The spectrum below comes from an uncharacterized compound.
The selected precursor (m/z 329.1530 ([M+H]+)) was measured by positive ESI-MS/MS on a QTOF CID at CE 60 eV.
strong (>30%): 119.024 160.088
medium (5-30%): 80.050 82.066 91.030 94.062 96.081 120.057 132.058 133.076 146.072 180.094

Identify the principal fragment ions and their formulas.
180.094 C9H11FN3+, 146.072 C8H8N3+, 133.076 C8H9N2+, 119.024 C6H3N2O+, 96.081 C6H10N+, 82.066 C5H8N+
What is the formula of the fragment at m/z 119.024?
C6H3N2O+
If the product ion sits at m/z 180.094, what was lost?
C7H7N3O
Determine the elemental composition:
C16H17FN6O
Candidate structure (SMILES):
CN(CC1CC(F)CN1c1ccncn1)C(=O)c1c[nH]c(C#N)c1
